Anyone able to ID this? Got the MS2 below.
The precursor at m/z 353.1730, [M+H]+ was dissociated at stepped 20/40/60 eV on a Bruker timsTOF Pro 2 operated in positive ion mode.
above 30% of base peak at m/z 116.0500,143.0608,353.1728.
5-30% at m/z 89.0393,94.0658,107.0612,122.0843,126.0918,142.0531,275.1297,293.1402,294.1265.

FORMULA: C18H20N6O2
SMILES: COC1CN(C(=O)c2cc(-n3cccc3)ccn2)CC1c1cn(C)nn1
